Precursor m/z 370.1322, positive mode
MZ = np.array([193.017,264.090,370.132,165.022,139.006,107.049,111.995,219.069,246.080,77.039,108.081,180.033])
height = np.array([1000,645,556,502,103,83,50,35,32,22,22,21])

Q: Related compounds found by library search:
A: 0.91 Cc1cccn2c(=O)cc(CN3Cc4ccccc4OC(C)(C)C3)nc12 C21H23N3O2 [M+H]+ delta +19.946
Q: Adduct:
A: [M+H]+
Q: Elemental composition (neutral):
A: C20H20ClN3O2
Q: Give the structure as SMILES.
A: CC1(C)CN(Cc2cc(=O)n3cc(Cl)ccc3n2)Cc2ccccc2O1
Q: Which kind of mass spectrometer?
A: Bruker timsTOF Pro 2
Q: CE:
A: stepped 20/40/60 eV
Q: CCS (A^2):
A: 187.0
